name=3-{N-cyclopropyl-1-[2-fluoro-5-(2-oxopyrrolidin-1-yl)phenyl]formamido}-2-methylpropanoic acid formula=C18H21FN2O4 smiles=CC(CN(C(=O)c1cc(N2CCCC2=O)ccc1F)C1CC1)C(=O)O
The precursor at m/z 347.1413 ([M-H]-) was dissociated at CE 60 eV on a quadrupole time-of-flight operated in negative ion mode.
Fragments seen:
pk 118.0285 10 (C7H4NO-),
pk 158.0610 100 (C10H8NO-),
pk 178.0656 25,
pk 178.0705 5
CCS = 188.1
